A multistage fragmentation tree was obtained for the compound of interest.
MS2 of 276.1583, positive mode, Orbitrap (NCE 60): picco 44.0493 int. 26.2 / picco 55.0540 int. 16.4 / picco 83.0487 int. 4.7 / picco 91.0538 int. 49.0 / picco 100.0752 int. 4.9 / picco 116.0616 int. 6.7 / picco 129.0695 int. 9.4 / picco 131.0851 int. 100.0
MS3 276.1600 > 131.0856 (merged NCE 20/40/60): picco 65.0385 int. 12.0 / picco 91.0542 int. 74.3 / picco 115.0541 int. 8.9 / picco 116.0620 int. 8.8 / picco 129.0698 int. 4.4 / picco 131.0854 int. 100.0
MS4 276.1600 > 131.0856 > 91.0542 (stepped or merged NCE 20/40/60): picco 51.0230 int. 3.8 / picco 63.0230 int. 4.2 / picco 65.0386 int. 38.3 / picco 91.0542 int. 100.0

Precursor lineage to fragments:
C16H22NO3+ -(C6H11NO3)-> C10H11+ -(C3H4)-> C7H7+
Q: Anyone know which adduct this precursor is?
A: [M+H]+
Q: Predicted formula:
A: C16H21NO3
Q: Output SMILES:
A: CC(NC(=O)C1CCc2ccccc2C1)C(C)C(=O)O
